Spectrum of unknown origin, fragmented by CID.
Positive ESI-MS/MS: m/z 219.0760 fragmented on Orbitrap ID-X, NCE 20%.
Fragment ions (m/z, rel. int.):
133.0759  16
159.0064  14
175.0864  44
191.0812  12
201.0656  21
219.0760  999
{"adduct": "[M+H]+", "formula": "C11H10N2O3", "groups": "carboxylic acid, lactam, benzene ring", "smiles": "CC1=NN(c2ccc(C(=O)O)cc2)C(=O)C1", "name": "4-(3-Methyl-5-oxo-4,5-dihydro-1H-pyrazol-1-yl)benzoic acid"}
